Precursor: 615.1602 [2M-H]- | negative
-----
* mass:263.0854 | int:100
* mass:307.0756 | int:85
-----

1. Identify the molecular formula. C14H16N2O4S
2. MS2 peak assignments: 307.0756 C14H15N2O4S-
3. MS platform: Bruker timsTOF Pro 2
4. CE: 20 eV
5. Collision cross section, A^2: 244.1
